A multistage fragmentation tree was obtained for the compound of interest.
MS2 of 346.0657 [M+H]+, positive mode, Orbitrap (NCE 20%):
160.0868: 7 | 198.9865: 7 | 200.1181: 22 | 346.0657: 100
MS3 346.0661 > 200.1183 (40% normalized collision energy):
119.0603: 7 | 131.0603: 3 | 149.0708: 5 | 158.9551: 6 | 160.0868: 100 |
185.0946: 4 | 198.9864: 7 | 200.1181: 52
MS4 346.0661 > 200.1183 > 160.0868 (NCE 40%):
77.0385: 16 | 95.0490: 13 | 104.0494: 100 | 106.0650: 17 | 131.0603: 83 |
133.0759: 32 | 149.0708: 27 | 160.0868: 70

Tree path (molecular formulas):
C15H17BrN5+ -(C3H3BrN2)-> C12H14N3+ -(C3H4)-> C9H10N3+
{"formula": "C15H16BrN5", "smiles": "Cc1cc(C)c(C#N)c(N2CC(Cn3cc(Br)cn3)C2)n1"}
